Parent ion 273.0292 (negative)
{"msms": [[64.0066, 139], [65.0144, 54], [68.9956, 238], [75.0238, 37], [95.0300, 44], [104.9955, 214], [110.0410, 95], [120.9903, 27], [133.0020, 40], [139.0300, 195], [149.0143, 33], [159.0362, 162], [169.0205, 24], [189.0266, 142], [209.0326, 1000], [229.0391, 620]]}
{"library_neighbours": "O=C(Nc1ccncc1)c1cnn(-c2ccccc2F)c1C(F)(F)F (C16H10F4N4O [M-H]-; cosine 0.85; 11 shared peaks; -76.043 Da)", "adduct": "[M-H]-", "neutral_mass": "274.0365", "candidate_formulas": "C11H6F4N2O2 (-0.2 ppm), C9H3FN8O2 (+0.6 ppm), C11H7ClN6O (-1.9 ppm); 27 CHNOPSFCl formulas within 5 ppm", "formula": "C11H6F4N2O2", "precursor_ion": "C11H5F4N2O2-", "neutral_losses": "CO2 (carbon dioxide) to 229.0391", "smiles": "O=C(O)c1cnn(-c2ccccc2F)c1C(F)(F)F", "name": "1-(2-fluorophenyl)-5-(trifluoromethyl)-1H-pyrazole-4-carboxylic acid", "instrument": "Orbitrap ID-X, MSn scans merged into one pseudo-MS2", "collision_energy": "merged NCE 15/20/40/60"}
